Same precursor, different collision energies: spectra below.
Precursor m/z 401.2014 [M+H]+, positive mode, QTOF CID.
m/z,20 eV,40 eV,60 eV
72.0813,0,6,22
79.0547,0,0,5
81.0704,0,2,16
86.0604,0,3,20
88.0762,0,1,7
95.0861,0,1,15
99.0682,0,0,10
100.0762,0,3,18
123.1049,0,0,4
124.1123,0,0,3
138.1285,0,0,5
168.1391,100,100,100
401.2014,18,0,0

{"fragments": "168.1391 C10H18NO+, 100.0762 C5H10NO+, 95.0861 C7H11+, 86.0604 C4H8NO+, 81.0704 C6H9+, 72.0813 C4H10N+", "formula": "C21H28N4O2S", "smiles": "c1cc(C)ccc1CNC(=O)c1nnc(CN2CCOCC3(CCCC3)C2)s1"}
